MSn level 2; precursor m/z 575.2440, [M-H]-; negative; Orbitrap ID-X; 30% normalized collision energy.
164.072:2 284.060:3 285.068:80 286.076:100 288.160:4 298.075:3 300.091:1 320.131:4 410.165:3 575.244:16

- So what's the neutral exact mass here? 576.2519
- Candidate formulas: C20H40ClF2N8O5P (-0.5 ppm), C30H36N6O4S (-1.0 ppm), C24H38ClF5N4O4 (+1.9 ppm), C22H34F6N6O5 (+3.1 ppm); 241 CHNOPSFCl formulas within 5 ppm
- Determine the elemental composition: C30H36N6O4S
- In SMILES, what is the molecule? CCOC(=O)c1cccc(NC(=O)CCCCCCCSc2nnc(Cc3nn(C)c(=O)c4ccccc34)n2C)c1
- What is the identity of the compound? IL-15-IN-1
